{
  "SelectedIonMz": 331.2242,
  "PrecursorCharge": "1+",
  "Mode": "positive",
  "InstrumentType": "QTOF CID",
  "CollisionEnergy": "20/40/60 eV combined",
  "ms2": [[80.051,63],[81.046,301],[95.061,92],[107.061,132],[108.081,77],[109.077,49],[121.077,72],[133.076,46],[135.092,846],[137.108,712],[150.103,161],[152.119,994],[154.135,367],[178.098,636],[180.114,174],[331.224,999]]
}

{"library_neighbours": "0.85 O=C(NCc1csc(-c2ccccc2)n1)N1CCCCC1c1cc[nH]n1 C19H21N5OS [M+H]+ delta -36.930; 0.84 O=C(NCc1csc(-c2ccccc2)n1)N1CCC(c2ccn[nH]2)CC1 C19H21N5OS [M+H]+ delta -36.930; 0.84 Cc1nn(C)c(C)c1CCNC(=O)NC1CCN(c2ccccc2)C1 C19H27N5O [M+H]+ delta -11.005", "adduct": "[M+H]+", "formula": "C17H26N6O", "smiles": "Cc1nn(C)c(C)c1CCNC(=O)N1CCC(c2ccn[nH]2)CC1"}
